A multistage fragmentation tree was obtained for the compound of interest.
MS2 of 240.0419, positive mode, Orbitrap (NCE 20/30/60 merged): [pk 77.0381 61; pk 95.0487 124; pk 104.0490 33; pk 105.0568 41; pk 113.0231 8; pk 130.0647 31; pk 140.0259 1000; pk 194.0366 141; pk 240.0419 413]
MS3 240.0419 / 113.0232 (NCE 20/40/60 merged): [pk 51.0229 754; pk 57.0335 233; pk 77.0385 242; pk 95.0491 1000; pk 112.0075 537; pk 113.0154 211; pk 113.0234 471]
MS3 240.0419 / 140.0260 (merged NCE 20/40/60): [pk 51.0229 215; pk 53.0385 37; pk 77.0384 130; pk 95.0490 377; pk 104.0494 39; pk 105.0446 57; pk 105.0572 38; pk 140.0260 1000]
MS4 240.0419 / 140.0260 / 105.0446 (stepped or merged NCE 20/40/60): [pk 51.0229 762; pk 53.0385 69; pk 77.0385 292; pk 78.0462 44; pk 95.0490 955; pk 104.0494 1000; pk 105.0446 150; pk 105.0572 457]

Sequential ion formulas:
C11H11ClNO3+, minus C6H6ClN gives C5H5O3+
C11H11ClNO3+, minus C4H4O3 gives C7H7ClN+
adduct	[M+H]+
formula	C11H10ClNO3
smiles	O=C(O)C1CC(=O)N(c2ccccc2Cl)C1
name	1-(2-chlorophenyl)-5-oxopyrrolidine-3-carboxylic acid
